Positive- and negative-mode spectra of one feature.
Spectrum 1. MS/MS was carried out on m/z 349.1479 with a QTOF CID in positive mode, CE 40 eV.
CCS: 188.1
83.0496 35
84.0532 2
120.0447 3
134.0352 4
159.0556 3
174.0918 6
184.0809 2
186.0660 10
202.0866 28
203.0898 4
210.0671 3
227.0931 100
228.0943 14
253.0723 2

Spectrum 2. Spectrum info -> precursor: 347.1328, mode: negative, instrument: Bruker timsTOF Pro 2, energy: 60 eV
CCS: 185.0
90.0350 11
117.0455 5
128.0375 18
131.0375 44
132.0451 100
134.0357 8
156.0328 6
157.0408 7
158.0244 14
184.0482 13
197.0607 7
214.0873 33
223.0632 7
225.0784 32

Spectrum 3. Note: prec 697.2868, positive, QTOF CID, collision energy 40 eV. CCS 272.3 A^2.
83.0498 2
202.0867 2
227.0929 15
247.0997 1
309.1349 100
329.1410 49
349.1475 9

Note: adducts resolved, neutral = 348.1406 from 349.1479 as [M+H]+, 348.1401 from 347.1328 as [M-H]-, 348.1398 from 697.2868 as [2M+H]+.
formula: C17H18F2N4O2
fragments: from the [2M+H]+ precursor, 349.1475 C17H19F2N4O2+, 329.1410 C17H18FN4O2+, 309.1349 C17H17N4O2+, 227.0929 C12H11N4O+
smiles: Cc1[nH]nc(C(F)F)c1NC(=O)c1cccc(NC(=O)C2CC2C)c1
